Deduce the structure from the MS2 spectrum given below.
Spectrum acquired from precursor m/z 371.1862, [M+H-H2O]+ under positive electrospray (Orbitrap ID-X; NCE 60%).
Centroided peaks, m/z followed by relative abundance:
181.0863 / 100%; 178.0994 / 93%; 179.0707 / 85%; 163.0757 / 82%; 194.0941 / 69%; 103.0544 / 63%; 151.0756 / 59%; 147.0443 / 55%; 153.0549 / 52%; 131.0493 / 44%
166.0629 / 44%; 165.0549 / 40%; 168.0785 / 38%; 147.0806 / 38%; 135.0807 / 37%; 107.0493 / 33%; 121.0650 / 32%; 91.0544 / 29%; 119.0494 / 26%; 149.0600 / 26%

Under [M+H-H2O]+, neutral M equals 371.1862 + 17.0033 = 388.1895 Da.
We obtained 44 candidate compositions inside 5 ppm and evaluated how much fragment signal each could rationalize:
C15H28N6O4S +0.6 ppm, 100%
C19H29FO7 -0.6 ppm, 100%
C22H28O6 +2.3 ppm, 100%
Equal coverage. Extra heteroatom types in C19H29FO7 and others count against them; C22H28O6 stands (+2.3 ppm, RDBE 9).
Main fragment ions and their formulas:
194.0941 C11H14O3+, loss of C11H13O2
181.0863 C10H13O3+, loss of C12H14O2
179.0707 C10H11O3+, loss of C12H16O2
178.0994 C11H14O2+, loss of C11H13O3
163.0757 C10H11O2+, loss of C12H16O3
151.0756 C9H11O2+, loss of C13H16O3
103.0544 C8H7+, loss of C14H20O5
Product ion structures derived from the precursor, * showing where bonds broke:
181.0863 *Cc1cc(OC)c(OC)c(OC)c1
179.0707 *Oc1ccc(C=CCO)cc1OC
163.0757 *c1ccc(C=CCO)cc1OC
Chemotaxonomic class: Phenylpropanoids and polyketides > Cinnamyl alcohols
Verdict: COc1cc(C=CCO)ccc1OC(C)Cc1cc(OC)c(OC)c(OC)c1 (formula C22H28O6).
